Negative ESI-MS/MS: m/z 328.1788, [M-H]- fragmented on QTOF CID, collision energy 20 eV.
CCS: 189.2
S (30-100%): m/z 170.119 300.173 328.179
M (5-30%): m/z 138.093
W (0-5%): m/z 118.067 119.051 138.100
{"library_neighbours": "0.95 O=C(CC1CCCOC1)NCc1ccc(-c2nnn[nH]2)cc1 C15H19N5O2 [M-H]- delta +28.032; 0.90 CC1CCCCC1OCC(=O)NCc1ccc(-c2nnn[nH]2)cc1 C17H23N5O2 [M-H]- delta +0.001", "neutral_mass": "329.1852", "candidate_formulas": "C11H29Cl2N7 (-0.2 ppm), C17H23N5O2 (+2.7 ppm), C9H28ClN9S (-4.9 ppm), C10H28N5O5P (+9.9 ppm); 26 CHNOPSFCl formulas within 10 ppm", "formula": "C17H23N5O2", "smiles": "COC1CCC(CC(=O)NCc2ccc(-c3nnn[nH]3)cc2)CC1"}
